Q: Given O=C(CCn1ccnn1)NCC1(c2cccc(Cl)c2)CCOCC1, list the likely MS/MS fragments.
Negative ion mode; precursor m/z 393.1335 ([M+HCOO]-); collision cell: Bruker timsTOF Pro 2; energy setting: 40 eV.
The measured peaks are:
{"productMz": [68.0254, 159.0815, 165.0472, 195.0580, 347.1276], "abundance": [6, 5, 7, 100, 23]}
